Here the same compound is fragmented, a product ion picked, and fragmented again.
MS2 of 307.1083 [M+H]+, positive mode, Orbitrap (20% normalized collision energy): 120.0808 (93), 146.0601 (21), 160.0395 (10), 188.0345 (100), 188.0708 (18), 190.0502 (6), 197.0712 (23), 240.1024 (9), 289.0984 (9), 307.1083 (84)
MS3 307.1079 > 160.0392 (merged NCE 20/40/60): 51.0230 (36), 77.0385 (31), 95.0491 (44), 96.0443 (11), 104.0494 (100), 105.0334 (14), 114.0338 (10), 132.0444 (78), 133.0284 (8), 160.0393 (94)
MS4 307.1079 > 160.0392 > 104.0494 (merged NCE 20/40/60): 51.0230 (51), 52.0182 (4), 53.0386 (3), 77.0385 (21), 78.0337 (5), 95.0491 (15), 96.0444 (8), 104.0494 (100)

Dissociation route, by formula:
C18H15N2O3+ -(C9H9NO)-> C9H6NO2+ -(C2O2)-> C7H6N+
What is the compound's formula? C18H14N2O3. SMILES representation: N#CC(=Cc1ccc(O)c(O)c1)C(=O)N1CCc2ccccc21. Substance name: Tyrphostin AG 528.
